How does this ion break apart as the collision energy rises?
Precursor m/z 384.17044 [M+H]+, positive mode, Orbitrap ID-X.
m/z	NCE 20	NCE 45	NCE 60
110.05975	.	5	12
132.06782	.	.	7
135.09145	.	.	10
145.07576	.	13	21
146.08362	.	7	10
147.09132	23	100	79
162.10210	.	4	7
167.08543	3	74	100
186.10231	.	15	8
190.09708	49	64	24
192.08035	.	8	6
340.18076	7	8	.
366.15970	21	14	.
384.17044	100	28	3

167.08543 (C13H11+) becomes the base peak at high energy, while 384.17044 (C24H22N3O2+) holds that role at low energy.
FRAGMENTS	366.15970 C24H20N3O+, 190.09708 C10H12N3O+, 186.10231 C11H12N3+, 167.08543 C13H11+, 147.09132 C9H11N2+, 146.08362 C9H10N2+, 145.07576 C9H9N2+
FORMULA	C24H21N3O2
SMILES	Cc1nc2cccc(C)n2c(=O)c1NC(=O)Cc1ccc(-c2ccccc2)cc1
